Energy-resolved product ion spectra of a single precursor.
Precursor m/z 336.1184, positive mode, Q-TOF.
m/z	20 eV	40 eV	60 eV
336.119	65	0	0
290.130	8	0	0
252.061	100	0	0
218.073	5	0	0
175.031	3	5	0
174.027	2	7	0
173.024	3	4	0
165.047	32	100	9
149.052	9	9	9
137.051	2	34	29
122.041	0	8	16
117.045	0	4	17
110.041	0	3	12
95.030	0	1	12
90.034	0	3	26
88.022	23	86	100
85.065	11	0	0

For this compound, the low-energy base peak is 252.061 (C11H11FN3OS+) and the high-energy base peak is 88.022 (C3H6NS+).
Question: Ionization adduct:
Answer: [M+H]+
Question: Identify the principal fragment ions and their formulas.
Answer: 252.061 C11H11FN3OS+; 165.047 C8H6FN2O+; 137.051 C7H6FN2+; 95.030 C6H4F+; 88.022 C3H6NS+; 85.065 C5H9O+
Question: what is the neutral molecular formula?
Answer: C16H18FN3O2S
Question: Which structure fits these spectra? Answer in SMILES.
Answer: C(C)(C)(C)C(=O)N1CSCC1c1nc(-c2ccccc2F)no1
